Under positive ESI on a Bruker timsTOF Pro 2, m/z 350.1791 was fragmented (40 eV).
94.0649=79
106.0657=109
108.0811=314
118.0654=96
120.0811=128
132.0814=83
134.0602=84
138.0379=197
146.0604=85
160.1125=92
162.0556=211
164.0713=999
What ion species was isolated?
[M+H]+
Possible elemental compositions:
C9H23ClF3N9 (+0.3 ppm), C17H21F2N5O (+1.2 ppm), C19H27NO3S (+1.9 ppm), C12H21F6N5 (+4.9 ppm), C11H26ClF2N5O3 (+7.4 ppm); 39 CHNOPSFCl formulas within 10 ppm
From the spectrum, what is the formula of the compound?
C19H27NO3S
Structure, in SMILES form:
O=C(COCC1CC1)Nc1cccc(CS(=O)C2CCCCC2)c1
